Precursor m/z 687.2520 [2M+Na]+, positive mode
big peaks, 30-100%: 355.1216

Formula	C16H20N4O2S
Instrument	Bruker timsTOF Pro 2
Collision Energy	stepped 20/40/60 eV
Ccs	260.9
